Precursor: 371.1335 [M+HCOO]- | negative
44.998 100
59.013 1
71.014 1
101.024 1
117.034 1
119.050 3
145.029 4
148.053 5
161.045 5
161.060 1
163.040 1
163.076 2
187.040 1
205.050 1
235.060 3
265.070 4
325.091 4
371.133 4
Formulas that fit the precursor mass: C14H28Cl2N2S (+0.8 ppm), C15H25F3S2 (+1.0 ppm), C10H23FN6OS2 (-1.8 ppm), C18H16F2N4 (+3.0 ppm), C16H22O7 (-3.9 ppm); 25 CHNOPSFCl formulas within 5 ppm. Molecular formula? C16H22O7. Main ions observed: 265.070 C13H13O6-, 161.045 C6H9O5-, 148.053 C9H8O2-, 145.029 C9H5O2-, 44.998 CHO2-. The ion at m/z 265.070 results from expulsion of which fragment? C4H10O3. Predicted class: Organooxygen compounds / Carbohydrates and carbohydrate conjugates. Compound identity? Eugenyl glucoside. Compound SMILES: C=CCc1ccc(OC2OC(CO)C(O)C(O)C2O)c(OC)c1. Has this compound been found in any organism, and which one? Sedum sarmentosum, Salvia officinalis, Helichrysum arenarium, Celosia argentea and others. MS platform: Orbitrap ID-X. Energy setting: merged NCE 15/20/60.
